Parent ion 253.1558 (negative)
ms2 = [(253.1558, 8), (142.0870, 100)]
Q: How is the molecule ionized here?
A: [M-H]-
Q: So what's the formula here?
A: C13H22N2O3
Q: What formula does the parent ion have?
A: C13H21N2O3-
Q: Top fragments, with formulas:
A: 142.0870 C7H12NO2-
Q: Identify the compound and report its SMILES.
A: O=C(O)CCC1CCN(C(=O)NC2CCCC2)C1
Q: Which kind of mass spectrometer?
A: Orbitrap ID-X, MSn scans merged into one pseudo-MS2
Q: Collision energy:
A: stepped or merged NCE 15/20/40/60
